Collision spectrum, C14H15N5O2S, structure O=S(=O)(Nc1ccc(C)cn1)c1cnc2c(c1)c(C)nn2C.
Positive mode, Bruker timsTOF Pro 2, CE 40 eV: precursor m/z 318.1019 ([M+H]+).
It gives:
108.069	999
146.072	845
252.126	376
107.062	357
80.051	202
237.101	159
162.067	127
81.058	122
